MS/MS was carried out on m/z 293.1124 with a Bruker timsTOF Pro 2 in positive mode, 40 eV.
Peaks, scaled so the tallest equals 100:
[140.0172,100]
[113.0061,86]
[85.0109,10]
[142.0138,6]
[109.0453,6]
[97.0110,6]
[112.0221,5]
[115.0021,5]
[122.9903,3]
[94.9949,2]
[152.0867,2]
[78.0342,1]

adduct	[M+H]+
neutral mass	292.1046
formula	C15H17FN2OS
fragments	140.0172 C6H6NOS+, 113.0061 C5H5OS+, 85.0109 C4H5S+
diagnostic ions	109.0453 = fluorobenzyl
smiles	CCN(Cc1cccc(F)c1)Cc1cc(C(N)=O)cs1
